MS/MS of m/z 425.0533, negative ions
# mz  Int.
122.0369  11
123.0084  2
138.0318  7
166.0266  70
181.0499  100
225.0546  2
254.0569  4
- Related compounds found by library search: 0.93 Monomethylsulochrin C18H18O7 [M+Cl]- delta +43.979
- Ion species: [M-H]-
- Determine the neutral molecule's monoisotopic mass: 426.0621
- Which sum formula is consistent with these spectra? C18H18O10S
- Exercise: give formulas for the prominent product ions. 181.0499 C9H9O4-; 122.0369 C7H6O2-
- Which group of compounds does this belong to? Benzenoids > Benzene and substituted derivatives > Benzophenones
- Suggested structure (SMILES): COc1cc(OS(=O)(=O)O)cc(C(=O)OC)c1C(=O)c1c(O)cc(C)cc1OC
- Instrument: Orbitrap ID-X
- Which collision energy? NCE 60%
